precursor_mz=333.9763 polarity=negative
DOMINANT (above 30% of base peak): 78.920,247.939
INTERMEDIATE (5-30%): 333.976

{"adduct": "[M-H]-", "formula": "C11H14BrNO4S", "fragments": "247.939 C7H7BrNO2S-, 78.920 Br-", "smiles": "Cc1ccc(Br)cc1S(=O)(=O)NCCCC(=O)O", "instrument": "Bruker timsTOF Pro 2", "collision_energy": "stepped 20/40/60 eV", "ccs": "163.4"}
